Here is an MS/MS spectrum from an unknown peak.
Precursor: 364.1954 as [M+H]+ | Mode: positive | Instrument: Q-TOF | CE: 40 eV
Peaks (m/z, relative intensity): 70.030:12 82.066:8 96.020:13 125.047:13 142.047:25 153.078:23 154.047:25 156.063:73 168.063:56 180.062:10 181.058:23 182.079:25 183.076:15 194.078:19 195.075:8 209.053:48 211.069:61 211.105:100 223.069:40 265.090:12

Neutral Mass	363.1871
Fragments	211.105 C11H13F2N2+, 211.069 C10H9F2N2O+, 209.053 C10H7F2N2O+, 168.063 C9H8F2N+, 156.063 C8H8F2N+
Formula	C18H23F2N5O
Groups	amide; aniline nitrogen; benzene ring; aryl fluoride
Smiles	CC(C)(C)n1cc(C(=O)N2CCCN(c3ccc(F)c(F)c3)CC2)nn1
